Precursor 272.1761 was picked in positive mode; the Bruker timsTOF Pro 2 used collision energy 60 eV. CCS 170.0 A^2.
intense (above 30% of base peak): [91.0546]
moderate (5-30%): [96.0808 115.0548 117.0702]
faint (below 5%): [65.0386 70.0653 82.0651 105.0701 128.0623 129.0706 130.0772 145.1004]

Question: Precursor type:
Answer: [M+H]+
Question: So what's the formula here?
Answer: C16H21N3O
Question: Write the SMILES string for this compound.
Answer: Cc1nnc(CN2CCC(Cc3ccccc3)CC2)o1
